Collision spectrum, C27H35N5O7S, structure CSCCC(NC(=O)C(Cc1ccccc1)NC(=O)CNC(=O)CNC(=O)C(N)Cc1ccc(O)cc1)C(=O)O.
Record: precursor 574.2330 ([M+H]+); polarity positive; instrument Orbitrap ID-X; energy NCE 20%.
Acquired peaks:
• 104.053   4
• 120.081   47
• 136.076   24
• 150.058   43
• 177.102   25
• 205.097   36
• 221.092   25
• 234.124   5
• 262.118   20
• 278.114   100
• 297.127   61
• 354.148   18
• 397.187   99
• 411.171   5
• 425.181   26
• 574.232   10
